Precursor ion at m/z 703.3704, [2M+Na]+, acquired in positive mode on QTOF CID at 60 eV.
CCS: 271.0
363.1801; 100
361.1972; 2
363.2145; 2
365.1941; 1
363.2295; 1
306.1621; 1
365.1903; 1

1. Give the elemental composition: C19H24N4O2
2. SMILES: Cc1ccc(Cn2nc(C)c(C(=O)N3CCNC(=O)CC3)c2C)cc1
